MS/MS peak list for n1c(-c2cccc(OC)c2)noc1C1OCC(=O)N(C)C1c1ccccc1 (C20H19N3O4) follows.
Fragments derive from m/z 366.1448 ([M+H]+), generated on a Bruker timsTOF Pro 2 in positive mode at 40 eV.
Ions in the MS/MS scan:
190.087 21 C11H12NO2+
161.071 9 C9H9N2O+
134.097 9 C9H12N+
132.081 47 C9H10N+
105.070 13 C8H9+
103.054 13 C8H7+
91.054 100 C7H7+
